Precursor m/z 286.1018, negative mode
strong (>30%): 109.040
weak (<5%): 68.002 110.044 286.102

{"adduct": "[M-H]-", "formula": "C15H17N3OS", "groups": "amide, benzene ring", "smiles": "CC(C)c1ccc(-c2nnc(NC(=O)C3CC3)s2)cc1", "instrument": "Bruker timsTOF Pro 2", "collision_energy": "40 eV", "ccs": "280.1"}
